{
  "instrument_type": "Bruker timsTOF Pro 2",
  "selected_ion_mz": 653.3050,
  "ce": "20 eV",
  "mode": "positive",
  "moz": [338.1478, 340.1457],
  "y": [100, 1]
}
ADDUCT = [2M+Na]+
FORMULA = C17H21N3O3
FRAGMENTS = 338.1478 C17H21N3NaO3+
RDBE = 9
